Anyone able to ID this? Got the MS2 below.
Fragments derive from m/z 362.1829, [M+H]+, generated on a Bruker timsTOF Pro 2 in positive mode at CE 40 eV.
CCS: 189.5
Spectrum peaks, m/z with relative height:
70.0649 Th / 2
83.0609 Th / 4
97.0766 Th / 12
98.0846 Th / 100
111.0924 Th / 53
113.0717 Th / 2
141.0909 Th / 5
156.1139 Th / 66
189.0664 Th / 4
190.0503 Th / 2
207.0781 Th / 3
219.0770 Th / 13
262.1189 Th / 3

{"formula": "C17H23N5O4", "smiles": "C(N)(=O)CN1CCN(Cc2nc3cc(OC)c(OC)cc3c(=O)[nH]2)CC1"}
